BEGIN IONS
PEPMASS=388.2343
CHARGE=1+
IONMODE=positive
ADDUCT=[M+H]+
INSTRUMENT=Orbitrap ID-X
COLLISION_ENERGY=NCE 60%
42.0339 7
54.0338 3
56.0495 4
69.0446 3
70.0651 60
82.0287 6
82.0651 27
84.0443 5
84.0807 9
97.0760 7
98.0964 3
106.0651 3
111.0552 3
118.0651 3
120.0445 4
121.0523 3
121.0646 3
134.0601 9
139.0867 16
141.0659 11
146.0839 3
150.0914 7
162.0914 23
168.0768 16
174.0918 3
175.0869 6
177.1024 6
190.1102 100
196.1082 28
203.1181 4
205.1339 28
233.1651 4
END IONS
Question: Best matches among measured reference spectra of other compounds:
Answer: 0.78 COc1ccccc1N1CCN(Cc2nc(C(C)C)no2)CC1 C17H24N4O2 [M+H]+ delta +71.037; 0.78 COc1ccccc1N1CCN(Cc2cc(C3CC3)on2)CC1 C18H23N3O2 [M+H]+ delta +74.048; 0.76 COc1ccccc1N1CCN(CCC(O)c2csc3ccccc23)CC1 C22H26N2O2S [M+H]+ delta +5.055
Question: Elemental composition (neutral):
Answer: C20H29N5O3
Question: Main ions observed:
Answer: 196.1082 C9H14N3O2+; 190.1102 C11H14N2O+; 70.0651 C4H8N+
Question: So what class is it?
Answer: Organoheterocyclic compounds > Diazinanes > Piperazines
Question: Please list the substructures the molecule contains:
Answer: methoxy, tertiary amine, aniline nitrogen, benzene ring, piperazine, pyrimidine
Question: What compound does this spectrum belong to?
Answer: urapidil
Question: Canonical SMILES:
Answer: COc1ccccc1N1CCN(CCCNc2cc(=O)n(C)c(=O)n2C)CC1
